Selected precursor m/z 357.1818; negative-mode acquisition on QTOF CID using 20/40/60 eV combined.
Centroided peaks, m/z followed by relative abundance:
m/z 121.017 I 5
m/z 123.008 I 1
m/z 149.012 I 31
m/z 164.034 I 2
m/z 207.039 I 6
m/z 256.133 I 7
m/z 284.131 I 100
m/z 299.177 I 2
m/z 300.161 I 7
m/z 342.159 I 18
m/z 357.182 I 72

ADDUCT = [M-H]-
FORMULA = C20H26N2O4
SMILES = COc1ccc(NC(=O)C23CC4CC(CC(C4)C2)C3)cc1OCC(N)=O
NAME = N-[3-(carbamoylmethoxy)-4-methoxyphenyl]adamantane-1-carboxamide
